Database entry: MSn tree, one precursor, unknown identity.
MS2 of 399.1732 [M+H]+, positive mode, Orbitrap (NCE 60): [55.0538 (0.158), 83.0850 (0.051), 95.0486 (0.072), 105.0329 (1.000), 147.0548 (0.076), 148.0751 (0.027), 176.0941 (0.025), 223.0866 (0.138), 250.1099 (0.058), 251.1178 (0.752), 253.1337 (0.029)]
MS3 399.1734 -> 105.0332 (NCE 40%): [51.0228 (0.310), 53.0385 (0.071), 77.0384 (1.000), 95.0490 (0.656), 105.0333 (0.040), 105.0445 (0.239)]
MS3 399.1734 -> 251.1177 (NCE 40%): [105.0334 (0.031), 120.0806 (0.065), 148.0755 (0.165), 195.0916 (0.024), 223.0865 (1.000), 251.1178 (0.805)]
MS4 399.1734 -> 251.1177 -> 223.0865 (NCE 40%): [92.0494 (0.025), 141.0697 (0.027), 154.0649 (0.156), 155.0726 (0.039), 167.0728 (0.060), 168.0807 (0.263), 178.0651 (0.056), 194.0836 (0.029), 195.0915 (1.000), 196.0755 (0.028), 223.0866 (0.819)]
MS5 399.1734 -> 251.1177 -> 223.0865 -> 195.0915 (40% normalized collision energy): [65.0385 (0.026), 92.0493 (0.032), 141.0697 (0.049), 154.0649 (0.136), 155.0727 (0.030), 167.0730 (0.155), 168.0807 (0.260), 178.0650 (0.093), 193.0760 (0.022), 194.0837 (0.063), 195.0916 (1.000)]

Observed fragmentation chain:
C22H27N2O3S+ -(C15H22N2O2S)-> C7H5O+
C22H27N2O3S+ -(C6H12O2S)-> C16H15N2O+ -(C2H4)-> C14H11N2O+ -(CO)-> C13H11N2+
Question: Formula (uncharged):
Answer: C22H26N2O3S
Question: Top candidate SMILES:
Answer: O=C(c1ccccc1)N1CCCc2ccc(NS(=O)(=O)C3CCCCC3)cc21
